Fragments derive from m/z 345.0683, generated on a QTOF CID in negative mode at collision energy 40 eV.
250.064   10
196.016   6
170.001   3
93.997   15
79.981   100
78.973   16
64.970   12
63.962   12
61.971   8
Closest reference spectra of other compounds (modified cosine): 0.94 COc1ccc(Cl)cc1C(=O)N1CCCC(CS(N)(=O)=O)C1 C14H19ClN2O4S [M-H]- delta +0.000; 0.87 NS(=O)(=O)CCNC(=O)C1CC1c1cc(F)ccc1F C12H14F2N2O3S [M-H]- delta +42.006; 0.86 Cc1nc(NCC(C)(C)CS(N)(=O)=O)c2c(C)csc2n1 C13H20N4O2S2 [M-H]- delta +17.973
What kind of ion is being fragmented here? [M-H]-
Which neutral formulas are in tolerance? C14H19ClN2O4S (+0.5 ppm), C20H14N2O2S (-5.8 ppm), C17H15FN2O3S (-9.1 ppm); 114 CHNOPSFCl formulas within 10 ppm
Molecular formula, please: C14H19ClN2O4S
Identify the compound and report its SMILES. Clc1ccc(C(=O)N2CCCC(CS(N)(=O)=O)C2)c(OC)c1
Can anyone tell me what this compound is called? [1-(4-chloro-2-methoxybenzoyl)piperidin-3-yl]methanesulfonamide
